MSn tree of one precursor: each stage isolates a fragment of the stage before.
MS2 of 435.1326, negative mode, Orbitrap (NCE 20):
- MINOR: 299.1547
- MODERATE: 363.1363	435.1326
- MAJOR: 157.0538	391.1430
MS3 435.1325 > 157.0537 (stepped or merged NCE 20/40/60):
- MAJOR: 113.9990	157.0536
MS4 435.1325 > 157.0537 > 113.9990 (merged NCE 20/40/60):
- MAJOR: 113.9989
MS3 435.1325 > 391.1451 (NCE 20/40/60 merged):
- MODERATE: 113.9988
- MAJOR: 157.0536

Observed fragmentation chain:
C22H20ClN6O2- -(C15H10N4O2)-> C7H10ClN2- -(C3H7)-> C4H3ClN2-
C22H20ClN6O2- -(CO2)-> C21H20ClN6-
Adduct	[M-H]-
Formula	C22H21ClN6O2
Name	Losartan carboxylic acid
Smiles	c1cc(-c2ccccc2-c2nn[nH]n2)ccc1Cn1c(CCCC)nc(Cl)c1C(=O)O
